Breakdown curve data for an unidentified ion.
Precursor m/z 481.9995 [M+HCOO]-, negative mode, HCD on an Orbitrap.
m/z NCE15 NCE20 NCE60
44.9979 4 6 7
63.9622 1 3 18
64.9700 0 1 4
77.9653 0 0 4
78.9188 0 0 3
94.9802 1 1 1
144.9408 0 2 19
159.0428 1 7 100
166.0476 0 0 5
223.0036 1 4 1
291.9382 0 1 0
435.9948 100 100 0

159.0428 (C8H6F3-) becomes the base peak at high energy, while 435.9948 (C15H14BrF3N3O2S-) holds that role at low energy.
FRAGMENTS	435.9948 C15H14BrF3N3O2S-, 159.0428 C8H6F3-, 144.9408 C3H2BrN2-, 63.9622 O2S-
FORMULA	C15H15BrF3N3O2S
SMILES	O=S(=O)(Cc1ccc(C(F)(F)F)cc1)N1CC(Cn2cc(Br)cn2)C1
